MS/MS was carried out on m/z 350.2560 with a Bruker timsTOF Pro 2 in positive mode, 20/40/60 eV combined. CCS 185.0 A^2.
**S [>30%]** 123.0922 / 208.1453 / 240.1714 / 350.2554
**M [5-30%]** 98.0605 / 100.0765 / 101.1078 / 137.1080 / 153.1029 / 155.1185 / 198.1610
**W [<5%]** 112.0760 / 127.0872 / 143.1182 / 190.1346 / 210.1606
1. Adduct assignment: [M+H]+
2. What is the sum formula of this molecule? C18H31N5O2
3. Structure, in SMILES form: Cc1nn(C)c(C)c1C1COCCN1CCC(=O)N1CCN(C)CC1
4. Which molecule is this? 1-(4-methylpiperazin-1-yl)-3-[3-(1,3,5-trimethyl-1H-pyrazol-4-yl)morpholin-4-yl]propan-1-one
